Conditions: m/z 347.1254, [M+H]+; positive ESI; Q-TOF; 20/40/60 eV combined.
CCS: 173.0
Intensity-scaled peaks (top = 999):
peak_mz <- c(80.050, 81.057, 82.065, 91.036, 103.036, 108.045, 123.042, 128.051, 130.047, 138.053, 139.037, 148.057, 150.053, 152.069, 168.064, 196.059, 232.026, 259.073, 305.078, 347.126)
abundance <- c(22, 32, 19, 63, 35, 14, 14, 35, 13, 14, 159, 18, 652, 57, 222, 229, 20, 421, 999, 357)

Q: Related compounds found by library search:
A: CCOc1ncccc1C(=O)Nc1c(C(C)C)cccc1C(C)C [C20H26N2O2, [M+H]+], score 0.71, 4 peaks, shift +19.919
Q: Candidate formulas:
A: C12H21F3N2O4S (+2.1 ppm), C12H24F2N2O3S2 (-4.4 ppm), C14H28ClFO2S2 (-6.4 ppm), C11H19FN8S2 (+6.7 ppm); 87 CHNOPSFCl formulas within 10 ppm
Q: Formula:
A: C12H21F3N2O4S
Q: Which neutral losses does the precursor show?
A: C3H6 (propene) to 305.078
Q: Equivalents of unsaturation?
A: 2
Q: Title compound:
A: propan-2-yl 2-[(3S,4S)-3-(dimethylsulfamoyl)-4-(trifluoromethyl)pyrrolidin-1-yl]acetate
Q: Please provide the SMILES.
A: CC(C)OC(=O)CN1CC(C(F)(F)F)C(S(=O)(=O)N(C)C)C1
